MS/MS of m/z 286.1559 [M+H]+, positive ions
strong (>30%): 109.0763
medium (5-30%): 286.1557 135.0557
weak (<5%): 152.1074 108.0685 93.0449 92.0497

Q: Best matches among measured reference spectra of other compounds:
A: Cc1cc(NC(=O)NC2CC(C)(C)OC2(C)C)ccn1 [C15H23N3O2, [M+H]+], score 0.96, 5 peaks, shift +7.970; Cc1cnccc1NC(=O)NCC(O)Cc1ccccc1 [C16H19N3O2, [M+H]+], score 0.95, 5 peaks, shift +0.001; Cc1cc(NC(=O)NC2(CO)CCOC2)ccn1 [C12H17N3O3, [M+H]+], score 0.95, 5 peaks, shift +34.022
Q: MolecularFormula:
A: C16H19N3O2
Q: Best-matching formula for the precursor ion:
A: C16H20N3O2+
Q: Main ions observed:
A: 135.0557 C7H7N2O+, 109.0763 C6H9N2+, 108.0685 C6H8N2+
Q: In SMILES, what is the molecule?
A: C(O)C(Cc1ccccc1)NC(=O)Nc1ccncc1C
Q: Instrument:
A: Bruker timsTOF Pro 2
Q: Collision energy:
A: 20/40/60 eV combined
Q: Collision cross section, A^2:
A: 171.3
